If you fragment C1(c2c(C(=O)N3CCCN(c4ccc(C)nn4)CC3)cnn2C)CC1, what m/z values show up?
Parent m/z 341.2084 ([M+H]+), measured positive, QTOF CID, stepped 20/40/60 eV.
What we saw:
80.0508 (7, C5H6N+), 94.0663 (11, C6H8N+), 105.0459 (9, C6H5N2+), 121.0771 (79, C7H9N2+), 149.0716 (95, C8H9N2O+), 219.1250 (6, C11H15N4O+), 341.2090 (100, C18H25N6O+)
